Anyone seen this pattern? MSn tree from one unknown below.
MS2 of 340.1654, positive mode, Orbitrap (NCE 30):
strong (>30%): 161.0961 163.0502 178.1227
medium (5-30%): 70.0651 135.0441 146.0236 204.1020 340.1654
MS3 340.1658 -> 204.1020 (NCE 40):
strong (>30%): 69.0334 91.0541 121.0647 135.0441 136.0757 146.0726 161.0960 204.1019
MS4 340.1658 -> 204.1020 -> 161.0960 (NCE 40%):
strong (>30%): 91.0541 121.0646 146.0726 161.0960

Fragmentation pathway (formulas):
C19H22N3O3+ -(C7H8N2O)-> C12H14NO2+ -(CHNO)-> C11H13O+
Q: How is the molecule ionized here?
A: [M+H]+
Q: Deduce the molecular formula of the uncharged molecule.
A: C19H21N3O3
Q: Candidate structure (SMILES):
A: COc1ccc(C2CCN(C(=O)Nc3ccc(C(N)=O)cc3)C2)cc1
